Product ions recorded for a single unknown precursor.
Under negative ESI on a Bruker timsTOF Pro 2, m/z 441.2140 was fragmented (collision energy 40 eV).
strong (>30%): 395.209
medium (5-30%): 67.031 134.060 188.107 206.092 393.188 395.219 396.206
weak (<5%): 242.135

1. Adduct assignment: [M+HCOO]-
2. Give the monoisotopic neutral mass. 396.2161
3. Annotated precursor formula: C23H29N4O5-
4. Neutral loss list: CH2O2 (formic acid from the adduct) to 395.209
5. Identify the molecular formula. C22H28N4O3
6. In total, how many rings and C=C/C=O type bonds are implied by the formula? 11
7. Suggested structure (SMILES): Cc1cccc(C(=O)N2CCCC2C(=O)NC2CC(Cn3cccn3)CC2O)c1
